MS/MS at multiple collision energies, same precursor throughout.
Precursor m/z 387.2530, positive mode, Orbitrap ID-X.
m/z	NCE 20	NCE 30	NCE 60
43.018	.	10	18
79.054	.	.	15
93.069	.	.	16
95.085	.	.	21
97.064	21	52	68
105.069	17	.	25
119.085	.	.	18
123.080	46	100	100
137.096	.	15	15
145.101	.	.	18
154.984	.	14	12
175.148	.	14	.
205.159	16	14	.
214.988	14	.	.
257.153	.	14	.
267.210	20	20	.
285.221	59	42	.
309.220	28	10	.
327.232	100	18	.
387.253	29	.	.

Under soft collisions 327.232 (C22H31O2+) leads; under hard collisions 123.080 (C8H11O+) leads.
Q: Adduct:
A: [M+H]+
Q: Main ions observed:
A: 327.232 C22H31O2+; 309.220 C22H29O+; 285.221 C20H29O+; 267.210 C20H27+; 257.153 C17H21O2+; 205.159 C14H21O+; 175.148 C13H19+; 145.101 C11H13+
Q: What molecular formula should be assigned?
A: C24H34O4
Q: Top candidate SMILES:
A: CC(=O)OC1(C(C)=O)CCC2C3CC(C)C4=CC(=O)CCC4(C)C3CCC21C
Q: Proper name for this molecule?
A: Medroxyprogesterone Acetate,(S)
